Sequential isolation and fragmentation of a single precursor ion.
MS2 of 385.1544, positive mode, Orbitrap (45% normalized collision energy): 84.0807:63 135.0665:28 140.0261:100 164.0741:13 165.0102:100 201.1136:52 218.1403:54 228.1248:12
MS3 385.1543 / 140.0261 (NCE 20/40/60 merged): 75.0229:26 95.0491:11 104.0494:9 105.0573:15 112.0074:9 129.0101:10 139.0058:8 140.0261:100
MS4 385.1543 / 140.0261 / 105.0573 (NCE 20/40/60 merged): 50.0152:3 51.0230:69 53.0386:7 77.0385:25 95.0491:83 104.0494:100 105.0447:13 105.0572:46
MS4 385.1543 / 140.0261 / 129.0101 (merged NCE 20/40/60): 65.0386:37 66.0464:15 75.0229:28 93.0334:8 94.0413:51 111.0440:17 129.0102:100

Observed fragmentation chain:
C19H22ClN6O+, minus C12H15N5O gives C7H7ClN+, minus Cl gives C7H7N+
{"adduct": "[M+H]+", "formula": "C19H21ClN6O", "smiles": "O=C(CNc1cccc(Cl)c1)NC1CCCN(c2ncnc3[nH]ccc23)C1", "name": "BTK IN-1"}
